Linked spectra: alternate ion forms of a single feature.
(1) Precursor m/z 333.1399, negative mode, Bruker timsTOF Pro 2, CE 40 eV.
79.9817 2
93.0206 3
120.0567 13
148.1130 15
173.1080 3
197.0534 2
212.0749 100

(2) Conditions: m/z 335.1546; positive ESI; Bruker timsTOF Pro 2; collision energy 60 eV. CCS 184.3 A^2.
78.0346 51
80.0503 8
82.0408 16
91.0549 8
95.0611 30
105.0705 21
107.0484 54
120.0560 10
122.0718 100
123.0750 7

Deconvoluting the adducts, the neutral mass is 334.1472 from 333.1399 as [M-H]-, 334.1473 from 335.1546 as [M+H]+.
formula: C16H22N4O2S
fragments: from the [M-H]- precursor, 212.0749 C10H14NO2S-; 120.0567 C6H6N3-
smiles: CCc1ccc(S(=O)(=O)NC2(c3nnc[nH]3)CCC2)cc1CC
